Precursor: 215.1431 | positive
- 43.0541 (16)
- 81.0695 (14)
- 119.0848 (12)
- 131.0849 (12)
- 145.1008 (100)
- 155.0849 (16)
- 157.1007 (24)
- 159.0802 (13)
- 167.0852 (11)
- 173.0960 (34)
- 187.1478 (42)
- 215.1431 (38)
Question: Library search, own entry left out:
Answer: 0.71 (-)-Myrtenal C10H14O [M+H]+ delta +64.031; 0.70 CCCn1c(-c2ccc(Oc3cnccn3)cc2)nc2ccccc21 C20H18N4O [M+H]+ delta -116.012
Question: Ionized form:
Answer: [M+H-2H2O]+
Question: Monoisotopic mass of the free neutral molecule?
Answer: 250.1569
Question: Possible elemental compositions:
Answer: C15H22O3 (+0.2 ppm), C13H24F2S (+1.1 ppm), C10H23ClN4O (+3.7 ppm), C9H23N4O2P (+4.4 ppm); 6 CHNOPSFCl formulas within 5 ppm
Question: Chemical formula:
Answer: C15H22O3
Question: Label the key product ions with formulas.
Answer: 187.1478 C14H19+; 173.0960 C12H13O+; 157.1007 C12H13+; 145.1008 C11H13+; 43.0541 C3H7+
Question: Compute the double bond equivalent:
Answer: 5
Question: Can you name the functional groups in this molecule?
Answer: ketone; alcohol
Question: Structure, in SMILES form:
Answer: CC1=CC(=O)C(=C(C)C)CC2(O)C1CCC2(C)O
Question: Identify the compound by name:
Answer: Procurcumadiol
Question: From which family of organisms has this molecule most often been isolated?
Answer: Zingiberaceae
Question: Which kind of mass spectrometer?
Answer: Orbitrap ID-X
Question: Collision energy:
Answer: NCE 30
